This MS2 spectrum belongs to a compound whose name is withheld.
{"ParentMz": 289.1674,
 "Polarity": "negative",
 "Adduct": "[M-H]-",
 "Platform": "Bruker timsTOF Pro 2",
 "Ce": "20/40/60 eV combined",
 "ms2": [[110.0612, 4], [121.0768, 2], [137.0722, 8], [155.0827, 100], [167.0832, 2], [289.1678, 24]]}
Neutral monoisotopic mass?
290.1743
The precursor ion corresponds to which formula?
C15H21N4O2-
Fragment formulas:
155.0827 C7H11N2O2-; 137.0722 C7H9N2O-; 110.0612 C6H8NO-
Any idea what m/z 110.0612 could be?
C6H8NO-
Precursor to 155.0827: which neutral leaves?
C8H10N2
Which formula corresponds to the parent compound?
C15H22N4O2
Note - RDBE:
7
Structural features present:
amide, lactam, pyrazole
Predicted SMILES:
CC1CC(=O)NC(C(=O)NCc2[nH]nc3c2CCCC3)C1
